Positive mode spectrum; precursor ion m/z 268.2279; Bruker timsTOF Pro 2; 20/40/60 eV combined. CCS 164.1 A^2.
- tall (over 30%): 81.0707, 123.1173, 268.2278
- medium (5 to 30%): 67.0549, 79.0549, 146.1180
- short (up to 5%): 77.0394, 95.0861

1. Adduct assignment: [M+H]+
2. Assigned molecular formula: C16H29NO2
3. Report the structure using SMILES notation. CC1(C)C2CCCC2C1NCC(CO)C1CCOC1
4. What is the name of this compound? rac-3-{[(1R,5S)-7,7-dimethylbicyclo[3.2.0]heptan-6-yl]amino}-2-(oxolan-3-yl)propan-1-ol
